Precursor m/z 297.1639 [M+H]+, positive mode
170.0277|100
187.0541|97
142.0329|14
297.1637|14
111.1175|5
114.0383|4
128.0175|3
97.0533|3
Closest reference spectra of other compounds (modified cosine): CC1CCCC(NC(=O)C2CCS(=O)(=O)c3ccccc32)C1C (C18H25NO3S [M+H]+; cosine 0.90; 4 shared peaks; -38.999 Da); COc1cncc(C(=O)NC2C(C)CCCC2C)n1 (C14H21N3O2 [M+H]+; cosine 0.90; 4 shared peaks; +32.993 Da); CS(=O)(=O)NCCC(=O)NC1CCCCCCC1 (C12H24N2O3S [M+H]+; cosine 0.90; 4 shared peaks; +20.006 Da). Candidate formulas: C23H20 (+0.4 ppm), C10H19F3N6O (-2.1 ppm), C15H24N2O2S (+2.6 ppm), C14H26ClFO3 (+4.0 ppm), C13H26FO4P (+4.6 ppm); 22 CHNOPSFCl formulas within 10 ppm. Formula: C15H24N2O2S. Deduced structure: Cc1cc(CSCC(=O)NC2CCCCCCC2)on1. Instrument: Bruker timsTOF Pro 2. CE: 20 eV. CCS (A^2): 171.2.
